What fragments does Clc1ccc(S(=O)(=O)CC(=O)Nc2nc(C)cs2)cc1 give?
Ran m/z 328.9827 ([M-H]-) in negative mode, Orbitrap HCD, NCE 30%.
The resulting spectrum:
(63.962; 8) O2S-
(125.016; 15)
(188.977; 100)
(214.957; 22) C8H4ClO3S-
